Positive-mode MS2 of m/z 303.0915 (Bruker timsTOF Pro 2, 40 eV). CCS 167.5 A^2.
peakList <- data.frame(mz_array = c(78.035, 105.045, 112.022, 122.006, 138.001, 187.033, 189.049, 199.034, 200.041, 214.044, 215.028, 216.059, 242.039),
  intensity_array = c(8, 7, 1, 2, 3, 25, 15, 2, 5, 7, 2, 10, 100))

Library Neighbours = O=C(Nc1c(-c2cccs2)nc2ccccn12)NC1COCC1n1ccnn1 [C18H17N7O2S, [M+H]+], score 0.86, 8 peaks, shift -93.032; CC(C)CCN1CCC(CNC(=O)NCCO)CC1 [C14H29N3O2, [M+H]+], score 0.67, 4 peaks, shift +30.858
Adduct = [M+H]+
Candidate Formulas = C14H14N4O2S (+1.6 ppm), C12H21Cl2FO3 (-3.2 ppm), C12H19N2O3PS (-3.9 ppm), C10H14N4O7 (-6.7 ppm), C9H20FN2O4PS (-7.7 ppm); 53 CHNOPSFCl formulas within 10 ppm
Formula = C14H14N4O2S
Fragments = 242.039 C12H8N3OS+, 216.059 C11H10N3S+, 214.044 C11H8N3S+, 200.041 C11H8N2S+
Smiles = s1cccc1-c1nc2ccccn2c1NC(=O)NCCO
